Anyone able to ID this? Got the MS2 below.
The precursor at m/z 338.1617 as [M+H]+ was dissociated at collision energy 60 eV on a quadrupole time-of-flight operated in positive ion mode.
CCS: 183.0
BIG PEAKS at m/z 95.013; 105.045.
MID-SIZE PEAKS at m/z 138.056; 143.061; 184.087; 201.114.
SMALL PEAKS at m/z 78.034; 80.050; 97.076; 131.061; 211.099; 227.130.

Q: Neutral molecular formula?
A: C18H19N5O2
Q: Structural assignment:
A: Cc1nc(-c2ccccn2)nc(NCCNC(=O)c2ccco2)c1C
